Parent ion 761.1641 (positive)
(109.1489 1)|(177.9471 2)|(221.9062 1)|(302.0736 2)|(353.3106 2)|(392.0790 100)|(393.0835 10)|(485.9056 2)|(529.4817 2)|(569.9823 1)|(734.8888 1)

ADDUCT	[2M+Na]+
NEUTRAL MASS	369.0880
FORMULA	C19H16ClN3O3
INSTRUMENT	Bruker timsTOF Pro 2
COLLISION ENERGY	60 eV
CCS	270.6
